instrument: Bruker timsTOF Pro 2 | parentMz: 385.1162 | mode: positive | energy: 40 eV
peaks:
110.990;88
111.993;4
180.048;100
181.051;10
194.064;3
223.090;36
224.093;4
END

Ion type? [M+H]+. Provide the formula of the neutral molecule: C19H20N4OS2. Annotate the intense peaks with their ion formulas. 223.090 C11H15N2OS+, 180.048 C9H10NOS+, 110.990 C5H3OS+. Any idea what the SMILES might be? O=C(NC1CCN(Cc2nnc(-c3ccccc3)s2)CC1)c1ccsc1.
